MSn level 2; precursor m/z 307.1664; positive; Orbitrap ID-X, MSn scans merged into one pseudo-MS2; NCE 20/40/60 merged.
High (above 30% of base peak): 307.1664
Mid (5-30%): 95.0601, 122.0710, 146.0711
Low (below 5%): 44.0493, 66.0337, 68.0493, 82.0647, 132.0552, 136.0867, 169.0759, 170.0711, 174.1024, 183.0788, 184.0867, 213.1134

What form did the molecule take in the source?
[M+H]+
Which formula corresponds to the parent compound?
C17H18N6
Resolved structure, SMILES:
Cc1cncnc1N1CC2CN(c3cccnc3C#N)CC2C1
